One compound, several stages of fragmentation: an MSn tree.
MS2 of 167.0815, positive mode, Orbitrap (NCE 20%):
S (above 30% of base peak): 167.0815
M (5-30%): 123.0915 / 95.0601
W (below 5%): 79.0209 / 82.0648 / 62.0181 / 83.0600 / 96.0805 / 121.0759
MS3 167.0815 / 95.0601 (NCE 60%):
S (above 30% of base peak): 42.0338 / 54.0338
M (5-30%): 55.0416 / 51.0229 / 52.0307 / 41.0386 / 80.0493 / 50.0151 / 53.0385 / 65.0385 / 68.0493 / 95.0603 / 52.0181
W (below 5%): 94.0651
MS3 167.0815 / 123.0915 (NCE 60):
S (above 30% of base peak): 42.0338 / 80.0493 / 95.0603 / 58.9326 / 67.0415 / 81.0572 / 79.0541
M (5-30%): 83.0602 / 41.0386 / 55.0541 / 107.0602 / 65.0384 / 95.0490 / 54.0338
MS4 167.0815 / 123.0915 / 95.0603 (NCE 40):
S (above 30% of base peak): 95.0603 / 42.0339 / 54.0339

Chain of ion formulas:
C8H11N2O2+, minus C3H4O2 gives C5H7N2+
C8H11N2O2+, minus CO2 gives C7H11N2+, minus C2H4 gives C5H7N2+
Adduct	[M+H]+
Formula	C8H10N2O2
Smiles	Cn1ncc(C2CC2)c1C(=O)O
